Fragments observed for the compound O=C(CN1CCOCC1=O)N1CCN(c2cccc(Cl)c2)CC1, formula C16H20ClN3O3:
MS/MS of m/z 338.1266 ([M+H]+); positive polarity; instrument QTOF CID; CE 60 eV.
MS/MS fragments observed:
86.0606 999
114.0553 196
118.0656 28
119.0733 49
154.0425 99
CCS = 174.3
